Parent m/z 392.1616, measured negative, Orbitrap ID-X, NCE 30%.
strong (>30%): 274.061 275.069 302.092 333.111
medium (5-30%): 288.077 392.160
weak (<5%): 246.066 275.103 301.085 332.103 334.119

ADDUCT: [M-H]-
FORMULA: C22H23N3O4
CLASS: Organoheterocyclic compounds > Diazanaphthalenes > Benzodiazines
SMILES: O(C)CCOc1cc2c(Nc3cccc(C#C)c3)ncnc2cc1OCCOC
NAME: Erlotinib
